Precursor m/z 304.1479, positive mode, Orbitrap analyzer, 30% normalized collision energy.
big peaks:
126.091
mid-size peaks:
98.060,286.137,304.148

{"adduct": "[M+H]+", "formula": "C16H21N3OS", "precursor_ion": "C16H22N3OS+", "smiles": "c1(CC)cccc2sc(NCCCN3CCCC3=O)nc12", "name": "1-{3-[(4-ethyl-1,3-benzothiazol-2-yl)amino]propyl}pyrrolidin-2-one"}
